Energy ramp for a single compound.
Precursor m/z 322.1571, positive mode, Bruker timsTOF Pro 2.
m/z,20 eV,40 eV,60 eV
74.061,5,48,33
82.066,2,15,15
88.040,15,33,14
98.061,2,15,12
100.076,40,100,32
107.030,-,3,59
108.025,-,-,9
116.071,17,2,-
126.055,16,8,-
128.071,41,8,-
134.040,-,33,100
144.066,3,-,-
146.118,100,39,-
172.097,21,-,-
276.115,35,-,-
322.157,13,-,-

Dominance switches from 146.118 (C7H16NO2+) to 134.040 (C8H5FN+) across the collision energy range.
Give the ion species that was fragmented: [M+H]+. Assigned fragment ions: 276.115 C14H15FN3O2+, 172.097 C8H14NO3+, 146.118 C7H16NO2+, 134.040 C8H5FN+, 128.071 C6H10NO2+, 126.055 C6H8NO2+, 116.071 C5H10NO2+, 107.030 C7H4F+. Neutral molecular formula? C16H20FN3O3. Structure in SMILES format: CCOCC1CN(C(=O)NCc2ccc(C#N)c(F)c2)CCO1.
